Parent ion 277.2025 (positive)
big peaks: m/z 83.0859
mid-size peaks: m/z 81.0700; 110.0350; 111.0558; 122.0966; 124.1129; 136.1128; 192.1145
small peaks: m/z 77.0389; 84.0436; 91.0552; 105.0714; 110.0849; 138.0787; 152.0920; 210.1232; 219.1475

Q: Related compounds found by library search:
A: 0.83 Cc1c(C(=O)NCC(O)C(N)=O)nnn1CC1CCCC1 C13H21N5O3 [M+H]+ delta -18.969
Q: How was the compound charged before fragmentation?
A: [M+H-CH3OH]+
Q: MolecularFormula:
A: C16H28N4O2
Q: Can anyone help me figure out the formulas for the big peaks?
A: 192.1145 C10H14N3O+; 110.0350 C4H4N3O+; 83.0859 C6H11+
Q: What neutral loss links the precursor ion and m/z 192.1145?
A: C5H11N
Q: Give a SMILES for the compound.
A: O=C(NCC(C)(CC)OC)c1nnn(CC2CCCC2)c1C
Q: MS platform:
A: Bruker timsTOF Pro 2
Q: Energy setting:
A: 40 eV
Q: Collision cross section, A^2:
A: 182.0
